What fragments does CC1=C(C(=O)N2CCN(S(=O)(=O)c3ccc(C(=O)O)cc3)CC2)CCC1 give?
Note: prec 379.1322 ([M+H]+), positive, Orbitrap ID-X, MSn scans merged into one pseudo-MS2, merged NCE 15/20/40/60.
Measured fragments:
379.1322 25 C18H23N2O5S+
109.0646 999 C7H9O+
95.0492 74 C6H7O+
81.0698 554 C6H9+
79.0542 535 C6H7+
77.0386 79 C6H5+
66.0465 40 C5H6+
65.0386 31 C5H5+
55.0543 20 C4H7+
53.0386 251 C4H5+
51.0230 25 C4H3+
41.0387 142 C3H5+
